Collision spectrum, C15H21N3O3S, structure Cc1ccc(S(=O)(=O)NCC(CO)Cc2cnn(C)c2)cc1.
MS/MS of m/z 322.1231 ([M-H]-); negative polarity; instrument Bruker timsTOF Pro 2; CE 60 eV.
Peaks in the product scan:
63.9630 4 O2S-
77.9659 5 NO2S-
78.9739 21 HNO2S-
79.9820 24 H2NO2S-
81.0461 13 C4H5N2-
91.0559 8 C7H7-
104.0506 10 C7H6N-
106.0668 100 C7H8N-
107.0502 11
155.0181 10 C7H7O2S-
170.0281 63 C7H8NO2S-
Ion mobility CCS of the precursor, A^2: 178.3
